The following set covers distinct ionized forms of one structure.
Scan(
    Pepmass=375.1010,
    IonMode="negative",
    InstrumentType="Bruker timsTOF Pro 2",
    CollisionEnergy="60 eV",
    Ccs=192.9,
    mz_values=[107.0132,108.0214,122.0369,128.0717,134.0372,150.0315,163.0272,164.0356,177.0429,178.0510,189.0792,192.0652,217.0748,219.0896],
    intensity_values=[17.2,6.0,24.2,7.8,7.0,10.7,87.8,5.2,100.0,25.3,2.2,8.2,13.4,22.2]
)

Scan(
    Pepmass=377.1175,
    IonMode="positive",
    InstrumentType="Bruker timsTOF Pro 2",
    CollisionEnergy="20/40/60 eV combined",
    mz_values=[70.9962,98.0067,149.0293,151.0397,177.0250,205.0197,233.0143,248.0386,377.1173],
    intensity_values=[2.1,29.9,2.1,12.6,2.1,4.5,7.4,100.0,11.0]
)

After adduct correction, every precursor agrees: 376.1083 from 375.1010 as [M-H]-; 376.1102 from 377.1175 as [M+H]+.
State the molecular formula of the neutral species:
C18H20N2O5S
Note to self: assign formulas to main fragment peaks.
from the [M+H]+ precursor, 248.0386 C12H10NO3S+; 205.0197 C10H7NO2S+; 151.0397 C8H7O3+; 98.0067 C4H4NS+
Structure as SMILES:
COc1cc(C(=O)N2CCCC(C(=O)O)C2)ccc1OCc1cscn1
